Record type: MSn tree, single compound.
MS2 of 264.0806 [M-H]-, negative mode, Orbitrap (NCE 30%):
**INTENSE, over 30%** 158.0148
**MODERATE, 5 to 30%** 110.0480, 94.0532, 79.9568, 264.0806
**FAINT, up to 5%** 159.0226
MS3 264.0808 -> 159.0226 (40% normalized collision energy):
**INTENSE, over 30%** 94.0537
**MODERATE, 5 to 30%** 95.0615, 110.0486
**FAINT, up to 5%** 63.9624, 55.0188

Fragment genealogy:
C12H14N3O2S- -(C7H7N)-> C5H7N2O2S-
formula	C12H15N3O2S
smiles	Cc1n[nH]c(C)c1S(=O)(=O)N(C)c1ccccc1
